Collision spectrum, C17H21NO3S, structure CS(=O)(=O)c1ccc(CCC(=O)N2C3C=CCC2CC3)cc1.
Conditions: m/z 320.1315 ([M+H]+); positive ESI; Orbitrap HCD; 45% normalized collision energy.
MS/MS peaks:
67.0538 : 2 = C5H7+
77.0382 : 2 = C6H5+
91.0538 : 41 = C7H7+
93.0694 : 100 = C7H9+
95.0487 : 13 = C6H7O+
110.0960 : 39 = C7H12N+
121.0644 : 4 = C8H9O+
133.0644 : 7 = C9H9O+
183.0474 : 12 = C9H11O2S+
211.0424 : 3 = C10H11O3S+
320.1319 : 3 = C17H22NO3S+
